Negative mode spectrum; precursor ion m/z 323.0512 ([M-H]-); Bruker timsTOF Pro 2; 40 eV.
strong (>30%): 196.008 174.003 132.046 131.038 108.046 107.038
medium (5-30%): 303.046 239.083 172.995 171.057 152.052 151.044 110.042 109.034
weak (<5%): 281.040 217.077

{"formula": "C14H13FN2O4S", "smiles": "c1cc(S(=O)(=O)Nc2cccc(O)c2)cc(NC(C)=O)c1F"}
